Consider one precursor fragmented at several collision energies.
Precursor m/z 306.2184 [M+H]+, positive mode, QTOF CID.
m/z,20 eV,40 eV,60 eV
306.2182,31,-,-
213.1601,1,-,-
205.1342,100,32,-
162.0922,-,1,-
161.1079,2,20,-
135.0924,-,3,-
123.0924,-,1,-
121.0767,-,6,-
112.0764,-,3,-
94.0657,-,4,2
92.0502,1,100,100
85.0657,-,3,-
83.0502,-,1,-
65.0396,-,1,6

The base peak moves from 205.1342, C12H17N2O+, at the lowest energy to 92.0502, C6H6N+, at the highest.
Fragments: 205.1342 C12H17N2O+, 161.1079 C10H13N2+, 92.0502 C6H6N+
Formula: C17H27N3O2
Smiles: CCN(CC)C(=O)CN(Cc1cccnc1)CC1CCCO1
